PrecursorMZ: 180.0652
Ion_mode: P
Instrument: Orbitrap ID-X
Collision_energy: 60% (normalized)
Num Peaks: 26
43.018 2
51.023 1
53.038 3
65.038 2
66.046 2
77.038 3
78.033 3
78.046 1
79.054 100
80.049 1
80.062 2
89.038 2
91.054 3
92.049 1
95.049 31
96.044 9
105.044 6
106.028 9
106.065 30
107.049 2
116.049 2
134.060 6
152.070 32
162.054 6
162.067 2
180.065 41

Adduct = [M+H]+
Precursor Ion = C9H10NO3+
Fragments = 162.054 C9H8NO2+, 152.070 C8H10NO2+, 106.065 C7H8N+, 106.028 C6H4NO+, 96.044 C5H6NO+
Neutral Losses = H2O (water) to 162.054; CO (carbon monoxide) to 152.070; C3H6O2 (C3H6O2 (methyl acetate or propionic acid)) to 106.028
Formula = C9H9NO3
Rdbe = 6
Class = Organoheterocyclic compounds / Pyridines and derivatives
Name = 2-hydroxy-6,7-dihydro-5H-cyclopenta[b]pyridine-3-carboxylic acid
Smiles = O=C(O)c1cc2c([nH]c1=O)CCC2
